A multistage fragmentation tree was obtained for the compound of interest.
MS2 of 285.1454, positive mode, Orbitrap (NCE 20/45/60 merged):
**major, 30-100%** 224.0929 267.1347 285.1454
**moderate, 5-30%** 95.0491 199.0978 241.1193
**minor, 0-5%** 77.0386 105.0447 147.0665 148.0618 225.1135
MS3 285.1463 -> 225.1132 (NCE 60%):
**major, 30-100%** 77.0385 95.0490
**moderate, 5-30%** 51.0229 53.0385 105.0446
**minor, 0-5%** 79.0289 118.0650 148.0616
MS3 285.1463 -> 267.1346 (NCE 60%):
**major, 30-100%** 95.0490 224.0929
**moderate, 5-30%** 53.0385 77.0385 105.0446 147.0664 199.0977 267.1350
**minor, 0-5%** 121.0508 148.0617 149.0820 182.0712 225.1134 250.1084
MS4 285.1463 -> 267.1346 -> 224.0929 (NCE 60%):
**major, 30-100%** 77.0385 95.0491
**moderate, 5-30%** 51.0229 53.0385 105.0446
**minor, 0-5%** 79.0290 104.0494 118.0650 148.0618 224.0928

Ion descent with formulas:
C14H17N6O+ -(CH4N2O)-> C13H13N4+
C14H17N6O+ -(H2O)-> C14H15N6+ -(C2H5N)-> C12H10N5+
Adduct: [M+H]+
Formula: C14H16N6O
Smiles: Cn1ncc2c(Nc3ccccc3)nc(NCCO)nc21
